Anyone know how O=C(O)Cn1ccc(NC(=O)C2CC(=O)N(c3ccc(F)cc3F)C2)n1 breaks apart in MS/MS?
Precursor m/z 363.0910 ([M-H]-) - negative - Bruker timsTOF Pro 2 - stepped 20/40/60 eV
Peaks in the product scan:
<mz_values>98.025 134.036 135.044 150.067 178.063 239.064 319.102 363.092</mz_values>
<intensity_values>0.24 0.05 0.04 0.25 1.00 0.07 0.03 0.21</intensity_values>
<annotation>"C4H4NO2-" "C6H4N3O-" "" "C7H8N3O-" "C8H8N3O2-" "C11H9F2N2O2-" "C15H13F2N4O2-" "C16H13F2N4O4-"</annotation>
